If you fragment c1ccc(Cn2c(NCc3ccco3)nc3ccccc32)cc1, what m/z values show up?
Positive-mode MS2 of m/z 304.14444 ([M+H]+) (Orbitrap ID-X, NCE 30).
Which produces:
Ion m/z  norm. int.  assignment
53.03834  2  C4H5+
81.03310  100  C5H5O+
91.05384  21  C7H7+
171.08026  3
213.08974  3  C12H11N3O+
223.11049  4
236.11833  5  C15H14N3+
304.14487  11  C19H18N3O+
